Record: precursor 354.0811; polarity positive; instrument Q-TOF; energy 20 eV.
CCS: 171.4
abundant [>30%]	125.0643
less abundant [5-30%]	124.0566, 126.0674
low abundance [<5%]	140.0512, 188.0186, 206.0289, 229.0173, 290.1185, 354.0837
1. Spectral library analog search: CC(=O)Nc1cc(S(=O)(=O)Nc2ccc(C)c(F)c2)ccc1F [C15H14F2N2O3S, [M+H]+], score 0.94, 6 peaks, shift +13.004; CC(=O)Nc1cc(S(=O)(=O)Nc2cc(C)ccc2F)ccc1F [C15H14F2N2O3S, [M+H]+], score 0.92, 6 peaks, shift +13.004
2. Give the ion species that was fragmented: [M+H]+
3. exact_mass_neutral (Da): 353.0733
4. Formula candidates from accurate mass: C10H22Cl2FN3O3S (-1.3 ppm), C16H16FNO5S (+1.4 ppm), C8H21ClFN5O3S2 (-5.7 ppm), C9H17F2NO11 (-8.9 ppm); 110 CHNOPSFCl formulas within 10 ppm
5. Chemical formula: C16H16FNO5S
6. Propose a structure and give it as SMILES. COc1ccc(CC(=O)O)cc1S(=O)(=O)N(C)c1ccc(F)cc1
7. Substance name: 2-{3-[(4-fluorophenyl)(methyl)sulfamoyl]-4-methoxyphenyl}acetic acid
